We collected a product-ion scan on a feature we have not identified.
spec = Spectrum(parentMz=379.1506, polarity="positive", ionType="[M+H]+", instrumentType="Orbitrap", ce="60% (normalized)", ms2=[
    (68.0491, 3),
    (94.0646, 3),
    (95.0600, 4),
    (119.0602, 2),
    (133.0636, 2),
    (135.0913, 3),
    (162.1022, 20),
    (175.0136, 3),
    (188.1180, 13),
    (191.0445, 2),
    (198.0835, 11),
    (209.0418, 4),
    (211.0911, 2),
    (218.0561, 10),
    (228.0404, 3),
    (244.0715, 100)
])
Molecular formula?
C17H20F2N6S
Output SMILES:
CSc1nc(C(F)F)cc(N2CCN(c3ccnc(C4CC4)n3)CC2)n1
